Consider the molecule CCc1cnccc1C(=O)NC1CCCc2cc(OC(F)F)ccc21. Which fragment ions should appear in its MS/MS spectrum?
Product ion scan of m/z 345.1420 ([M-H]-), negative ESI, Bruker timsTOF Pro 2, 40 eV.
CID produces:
abundant: 149.0719 157.0469. less abundant: 78.0345 106.0655 158.0581. low abundance: 106.0675.
Collision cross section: 183.7
